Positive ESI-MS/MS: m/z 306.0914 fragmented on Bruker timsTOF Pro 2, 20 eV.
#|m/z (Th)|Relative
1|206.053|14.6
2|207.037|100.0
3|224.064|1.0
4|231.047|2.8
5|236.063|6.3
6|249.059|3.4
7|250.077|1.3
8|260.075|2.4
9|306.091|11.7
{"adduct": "[M+H]+", "candidate_formulas": "C12H9F2N7O (+1.5 ppm), C11H22ClF2NS2 (-3.0 ppm), C7H15F3N5O3P (-7.7 ppm), C9H19ClF2N3O2P (-9.9 ppm); 52 CHNOPSFCl formulas within 10 ppm", "formula": "C12H9F2N7O", "rdbe": "11", "smiles": "n1nnc(CNC(=O)c2ccn(-c3c(F)cccc3F)n2)[nH]1"}
